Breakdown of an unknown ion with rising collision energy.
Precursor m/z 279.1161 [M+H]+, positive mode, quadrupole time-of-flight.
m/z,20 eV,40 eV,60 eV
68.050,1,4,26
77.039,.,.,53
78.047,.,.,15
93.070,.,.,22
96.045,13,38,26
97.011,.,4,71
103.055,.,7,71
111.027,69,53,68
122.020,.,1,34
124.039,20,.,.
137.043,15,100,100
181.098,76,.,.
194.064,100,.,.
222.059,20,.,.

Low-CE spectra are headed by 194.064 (C10H12NOS+); high-CE spectra are headed by 137.043 (C8H9S+).
FRAGMENTS: 222.059 C11H12NO2S+, 194.064 C10H12NOS+, 181.098 C9H13N2O2+, 137.043 C8H9S+, 124.039 C6H6NO2+, 122.020 C7H6S+, 111.027 C6H7S+, 97.011 C5H5S+
FORMULA: C14H18N2O2S
SMILES: C(=O)(CNC(=O)C1CC1c1ccc(C)s1)NC1CC1
